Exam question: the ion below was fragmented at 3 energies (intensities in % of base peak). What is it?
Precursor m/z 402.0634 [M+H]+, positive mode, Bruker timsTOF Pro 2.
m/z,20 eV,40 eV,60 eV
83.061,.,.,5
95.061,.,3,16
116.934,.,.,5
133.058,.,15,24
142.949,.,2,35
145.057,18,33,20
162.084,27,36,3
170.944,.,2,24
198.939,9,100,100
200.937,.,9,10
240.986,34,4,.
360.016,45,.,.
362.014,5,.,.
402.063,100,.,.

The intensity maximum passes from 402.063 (C16H19BrF2N3O2+) at low energy to 198.939 (C7H4BrO2+) at high energy.
Major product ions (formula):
360.016 C13H13BrF2N3O2+; 240.986 C10H10BrO2+; 198.939 C7H4BrO2+; 170.944 C6H4BrO+; 162.084 C6H10F2N3+; 145.057 C6H7F2N2+; 142.949 C5H4Br+; 133.058 C5H7F2N2+
Determine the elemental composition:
C16H18BrF2N3O2
Propose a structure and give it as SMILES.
O=C(NCCc1nccn1C(F)F)c1ccc(Br)cc1OC(C)C
